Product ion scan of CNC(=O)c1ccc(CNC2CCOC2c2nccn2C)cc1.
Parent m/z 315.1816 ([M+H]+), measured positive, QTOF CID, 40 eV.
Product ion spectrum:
s [> 30 %]: 148.078 [C9H10NO+] 120.081 [C8H10N+]
m [5–30 %]: 151.087 [C8H11N2O+] 137.108 [C8H13N2+] 135.093 [C8H11N2+] 123.093 [C7H11N2+] 123.056 [C6H7N2O+] 113.072 [C5H9N2O+] 95.061 [C5H7N2+]
CCS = 171.6
